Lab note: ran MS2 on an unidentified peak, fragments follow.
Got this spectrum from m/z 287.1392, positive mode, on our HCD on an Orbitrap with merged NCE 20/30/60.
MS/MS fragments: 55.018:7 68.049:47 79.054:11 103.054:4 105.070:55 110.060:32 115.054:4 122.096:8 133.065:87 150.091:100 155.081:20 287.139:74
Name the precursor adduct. [M+H-H2O]+. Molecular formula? C16H20N2O4. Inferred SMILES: Cc1noc(C)c1CC(=O)NCC1(O)CCCc2occc21.
